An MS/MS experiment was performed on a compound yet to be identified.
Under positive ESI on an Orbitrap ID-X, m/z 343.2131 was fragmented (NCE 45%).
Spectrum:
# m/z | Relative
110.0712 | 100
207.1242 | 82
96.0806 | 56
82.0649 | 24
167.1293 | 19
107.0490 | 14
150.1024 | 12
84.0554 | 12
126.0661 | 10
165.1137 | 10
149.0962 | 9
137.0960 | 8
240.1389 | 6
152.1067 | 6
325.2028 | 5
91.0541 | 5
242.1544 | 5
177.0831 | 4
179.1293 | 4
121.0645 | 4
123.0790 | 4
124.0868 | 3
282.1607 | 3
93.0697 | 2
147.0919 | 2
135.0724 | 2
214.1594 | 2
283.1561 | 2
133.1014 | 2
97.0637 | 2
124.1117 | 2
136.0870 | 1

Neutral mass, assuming [M+H]+: 343.2131 - 1.0073 = 342.2058 Da.
With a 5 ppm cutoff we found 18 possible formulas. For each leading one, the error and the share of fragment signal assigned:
C19H26N4O2 +0.7 ppm, 98%
C16H27FN4O3 -2.6 ppm, 97%
C14H27ClN8 +3.2 ppm, 90%
Equal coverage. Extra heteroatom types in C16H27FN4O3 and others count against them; C19H26N4O2 stands (+0.7 ppm, RDBE 9).
Can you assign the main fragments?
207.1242 C10H15N4O+, loss of C9H12O
167.1293 C8H15N4+, loss of C11H12O2
150.1024 C8H12N3+, loss of C11H15NO2
110.0712 C5H8N3+, loss of C14H19NO2
107.0490 C7H7O+, loss of C12H20N4O
96.0806 C6H10N+, loss of C13H17N3O2
82.0649 C5H8N+, loss of C14H19N3O2
Fragment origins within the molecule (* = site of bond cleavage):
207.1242 *CC(=O)N1CCC(c2nncn2C)CC1
167.1293 *N1CCC(c2nncn2C)CC1
150.1024 *CCC(CC*)c1nncn1C
107.0490 *COc1cccc(*)c1
Candidate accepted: CC(C)c1cccc(OCC(=O)N2CCC(c3nncn3C)CC2)c1, C19H26N4O2.
